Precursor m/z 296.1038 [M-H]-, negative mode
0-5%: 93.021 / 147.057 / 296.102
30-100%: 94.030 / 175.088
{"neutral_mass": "297.1113", "formula": "C16H15N3O3", "rdbe": "11", "groups": "amide; lactam; benzene ring; pyridine", "smiles": "O=C(Nc1ccc(N2CCCC2=O)cc1)c1ccc(O)nc1", "instrument": "Bruker timsTOF Pro 2", "collision_energy": "40 eV", "ccs": "181.6"}
